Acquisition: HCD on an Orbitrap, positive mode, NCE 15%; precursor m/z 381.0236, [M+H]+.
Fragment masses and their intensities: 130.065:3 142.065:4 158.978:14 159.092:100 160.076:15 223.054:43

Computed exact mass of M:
380.0168
Formulas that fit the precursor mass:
C19H8O9 (-1.3 ppm), C15H13ClN4O2S2 (-1.4 ppm), C15H19Cl2O3PS (-1.7 ppm), C11H13Cl2F3N2O5 (+2.5 ppm); 102 CHNOPSFCl formulas within 5 ppm
Best-fit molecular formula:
C15H13ClN4O2S2
Identify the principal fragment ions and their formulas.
223.054 C10H11N2O2S+; 159.092 C10H11N2+; 158.978 C5H4ClN2S+; 142.065 C10H8N+
Diagnostic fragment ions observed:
130.065 = indolylmethyl (quinolinium)
How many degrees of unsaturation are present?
11
What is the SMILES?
NCCc1cn(S(=O)(=O)c2c(Cl)nc3sccn23)c2ccccc12
